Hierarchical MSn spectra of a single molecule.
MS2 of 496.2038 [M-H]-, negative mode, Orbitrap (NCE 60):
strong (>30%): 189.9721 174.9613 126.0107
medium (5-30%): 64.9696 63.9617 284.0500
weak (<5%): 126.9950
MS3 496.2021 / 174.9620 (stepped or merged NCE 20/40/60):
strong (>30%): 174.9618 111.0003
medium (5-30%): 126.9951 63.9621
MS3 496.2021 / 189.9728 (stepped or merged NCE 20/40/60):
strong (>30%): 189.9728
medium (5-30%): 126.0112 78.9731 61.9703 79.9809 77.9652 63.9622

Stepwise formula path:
C24H35ClN3O4S-, minus C18H31N3O2 gives C6H4ClO2S-
C24H35ClN3O4S-, minus C18H30N2O2 gives C6H5ClNO2S-
{"formula": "C24H36ClN3O4S", "smiles": "C1CCN(C(=O)C(NC(=O)C2CCC(CNS(=O)(=O)c3ccc(Cl)cc3)CC2)C(C)C)CC1"}
